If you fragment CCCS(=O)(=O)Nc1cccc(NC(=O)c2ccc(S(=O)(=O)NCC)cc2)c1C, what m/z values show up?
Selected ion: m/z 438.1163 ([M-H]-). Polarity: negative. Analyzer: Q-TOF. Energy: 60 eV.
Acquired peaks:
93.0343 (546), 108.0125 (177, C2H6NO2S-), 147.0563 (751, C8H7N2O-), 183.0354 (133), 197.0716 (170), 207.0925 (241, C14H11N2-), 211.0862 (107), 222.0792 (153), 223.0871 (551, C14H11N2O-), 224.0947 (999), 225.1025 (364, C14H13N2O-), 239.0821 (587), 241.0976 (290), 252.1143 (222), 287.0505 (129, C14H11N2O3S-), 302.0967 (165, C15H16N3O2S-)
Ion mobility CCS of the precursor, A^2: 190.9
